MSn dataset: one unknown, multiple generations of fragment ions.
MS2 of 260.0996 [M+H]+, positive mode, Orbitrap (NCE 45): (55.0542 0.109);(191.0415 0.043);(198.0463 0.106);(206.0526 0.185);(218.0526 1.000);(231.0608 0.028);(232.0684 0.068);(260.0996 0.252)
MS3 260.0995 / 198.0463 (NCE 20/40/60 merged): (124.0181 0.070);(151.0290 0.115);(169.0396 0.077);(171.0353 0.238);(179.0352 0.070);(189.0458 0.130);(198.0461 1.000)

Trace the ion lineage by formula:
C14H12F2N3+, minus C3H7F gives C11H5FN3+
{"formula": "C14H11F2N3", "smiles": "N#Cc1cnc2c(F)cc(F)cc2c1N1CCCC1"}
